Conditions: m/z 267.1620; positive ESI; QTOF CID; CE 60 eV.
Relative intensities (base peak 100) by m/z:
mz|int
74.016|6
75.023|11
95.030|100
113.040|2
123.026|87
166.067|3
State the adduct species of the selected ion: [M+H]+
Candidate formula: C13H19FN4O
Write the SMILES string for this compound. CCCNC(N)=NCCNC(=O)c1ccc(F)cc1
